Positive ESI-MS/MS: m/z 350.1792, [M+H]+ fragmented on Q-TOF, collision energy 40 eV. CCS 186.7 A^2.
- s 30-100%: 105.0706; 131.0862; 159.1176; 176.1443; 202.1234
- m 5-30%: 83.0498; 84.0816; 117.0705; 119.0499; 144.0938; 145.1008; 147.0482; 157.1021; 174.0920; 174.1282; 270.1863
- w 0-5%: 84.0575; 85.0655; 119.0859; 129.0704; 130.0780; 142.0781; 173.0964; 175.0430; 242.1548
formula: C19H27NO3S
smiles: c1(C)ccccc1C1CCN(C(=O)CC2(CS(C)(=O)=O)CC2)CC1
